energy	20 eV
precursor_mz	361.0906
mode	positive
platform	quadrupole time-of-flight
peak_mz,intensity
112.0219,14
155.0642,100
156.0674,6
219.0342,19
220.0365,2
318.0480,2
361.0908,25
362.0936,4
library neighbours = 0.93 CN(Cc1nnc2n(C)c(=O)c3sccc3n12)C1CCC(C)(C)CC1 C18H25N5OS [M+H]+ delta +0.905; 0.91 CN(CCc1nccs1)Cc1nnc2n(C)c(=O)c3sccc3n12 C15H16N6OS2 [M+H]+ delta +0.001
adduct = [M+H]+
formula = C15H16N6OS2
fragments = 219.0342 C9H7N4OS+; 155.0642 C7H11N2S+; 112.0219 C5H6NS+
groups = tertiary amine; thiophene; thiazole; pyrimidine
smiles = Cc1csc(CN(C)Cc2nnc3n(C)c(=O)c4sccc4n23)n1
